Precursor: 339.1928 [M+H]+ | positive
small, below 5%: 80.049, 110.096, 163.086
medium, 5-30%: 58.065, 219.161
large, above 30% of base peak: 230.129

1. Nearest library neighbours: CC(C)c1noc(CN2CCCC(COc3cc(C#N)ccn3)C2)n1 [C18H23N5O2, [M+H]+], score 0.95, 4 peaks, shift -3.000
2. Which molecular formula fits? C18H22N6O
3. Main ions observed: 230.129 C13H16N3O+; 219.161 C12H19N4+; 110.096 C7H12N+; 80.049 C5H6N+; 58.065 C3H8N+
4. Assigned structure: N#Cc1ccnc(OCC2CCCN(Cc3nnc4n3CCC4)C2)c1
5. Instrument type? Orbitrap ID-X
6. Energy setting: NCE 30%
